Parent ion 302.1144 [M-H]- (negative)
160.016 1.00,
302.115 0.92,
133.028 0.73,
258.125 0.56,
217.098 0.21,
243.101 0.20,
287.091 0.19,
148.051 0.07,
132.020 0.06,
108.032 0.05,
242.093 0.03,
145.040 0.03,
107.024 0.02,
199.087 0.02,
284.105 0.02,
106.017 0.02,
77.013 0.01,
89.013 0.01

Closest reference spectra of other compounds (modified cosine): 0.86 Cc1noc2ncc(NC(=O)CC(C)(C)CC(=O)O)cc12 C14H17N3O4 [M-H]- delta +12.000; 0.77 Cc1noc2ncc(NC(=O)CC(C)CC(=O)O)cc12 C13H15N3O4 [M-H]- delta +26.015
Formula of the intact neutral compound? C15H17N3O4
Neutral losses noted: CO2 (carbon dioxide) to 258.125
Identify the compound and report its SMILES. C1CCC(C(=O)O)CC1C(=O)Nc1cnc2onc(C)c2c1
Which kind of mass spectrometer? Bruker timsTOF Pro 2
Energy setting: 20/40/60 eV combined
CCS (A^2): 171.8
